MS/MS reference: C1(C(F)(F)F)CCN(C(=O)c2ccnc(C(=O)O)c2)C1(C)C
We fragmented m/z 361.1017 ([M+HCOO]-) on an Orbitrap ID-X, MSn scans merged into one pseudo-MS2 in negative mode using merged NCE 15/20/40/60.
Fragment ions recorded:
low abundance, below 5%: 146.0484 [C8H6N2O-]	211.0875 [C13H11N2O-]	271.1061 [C13H14F3N2O-] | less abundant, 5-30%: 117.0458 [C7H5N2-]	126.0724 [C7H9FN-]	231.0937 [C13H12FN2O-]	251.0999 [C13H13F2N2O-] | abundant, above 30% of base peak: 315.0961 [C14H14F3N2O3-]
